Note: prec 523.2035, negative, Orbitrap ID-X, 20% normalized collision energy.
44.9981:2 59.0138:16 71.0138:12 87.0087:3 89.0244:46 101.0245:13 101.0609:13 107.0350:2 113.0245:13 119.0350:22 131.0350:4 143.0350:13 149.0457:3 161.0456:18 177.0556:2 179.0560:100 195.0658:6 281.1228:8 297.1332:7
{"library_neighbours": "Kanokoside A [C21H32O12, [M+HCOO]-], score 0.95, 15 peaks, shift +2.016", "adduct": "[M+HCOO]-", "candidate_formulas": "C21H34O12 (+0.6 ppm), C13H32FN8O8P (-2.5 ppm), C16H34ClF2N6O4P (+3.6 ppm); 126 CHNOPSFCl formulas within 5 ppm", "formula": "C21H34O12", "rdbe": "5", "np_class": "Terpenoids / Monoterpenoids", "smiles": "CC(C)CC(=O)OC1OC=C(COC2OC(CO)C(O)C(O)C2O)C2CC(O)C(O)(CO)C12", "name": "Kanokoside B"}
